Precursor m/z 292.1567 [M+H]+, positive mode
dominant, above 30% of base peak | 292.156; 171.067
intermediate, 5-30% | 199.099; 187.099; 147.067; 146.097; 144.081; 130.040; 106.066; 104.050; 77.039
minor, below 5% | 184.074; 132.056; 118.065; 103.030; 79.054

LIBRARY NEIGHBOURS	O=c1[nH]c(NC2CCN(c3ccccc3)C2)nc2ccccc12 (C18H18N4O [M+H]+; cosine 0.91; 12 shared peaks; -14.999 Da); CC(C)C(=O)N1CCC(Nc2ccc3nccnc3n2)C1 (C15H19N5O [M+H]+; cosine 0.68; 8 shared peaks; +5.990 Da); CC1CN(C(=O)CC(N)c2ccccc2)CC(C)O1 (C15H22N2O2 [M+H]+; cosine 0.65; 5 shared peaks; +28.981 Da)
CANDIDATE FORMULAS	C6H20ClF2N9 (-1.4 ppm), C17H17N5 (+3.5 ppm), C9H21N7O2S (+5.8 ppm), C12H23FN3O2P (-6.1 ppm), C8H20F3N5O3 (-8.2 ppm); 17 CHNOPSFCl formulas within 10 ppm
FORMULA	C17H17N5
PRECURSOR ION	C17H18N5+
FRAGMENTS	199.099 C11H11N4+; 171.067 C9H7N4+; 146.097 C10H12N+; 106.066 C7H8N+; 77.039 C6H5+
DIAGNOSTIC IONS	77.039 = phenyl
RDBE	12
SMILES	c1ccc(N2CCC(Nc3ccc4nccnc4n3)C2)cc1
INSTRUMENT	Bruker timsTOF Pro 2
COLLISION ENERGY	stepped 20/40/60 eV
CCS	164.3
